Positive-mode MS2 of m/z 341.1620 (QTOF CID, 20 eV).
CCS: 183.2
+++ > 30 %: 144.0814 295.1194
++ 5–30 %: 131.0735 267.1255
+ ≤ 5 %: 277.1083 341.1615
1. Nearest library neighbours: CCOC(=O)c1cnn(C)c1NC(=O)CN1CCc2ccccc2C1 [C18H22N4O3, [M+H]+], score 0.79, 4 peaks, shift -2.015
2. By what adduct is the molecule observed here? [M+H]+
3. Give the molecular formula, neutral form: C18H20N4O3
4. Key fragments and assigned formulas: 295.1194 C16H15N4O2+, 267.1255 C15H15N4O+, 144.0814 C10H10N+, 131.0735 C9H9N+
5. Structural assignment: C#Cc1cccc(N(C)CC(=O)Nc2c(C(=O)OCC)cnn2C)c1
6. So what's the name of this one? ethyl 5-{2-[(3-ethynylphenyl)(methyl)amino]acetamido}-1-methyl-1H-pyrazole-4-carboxylate
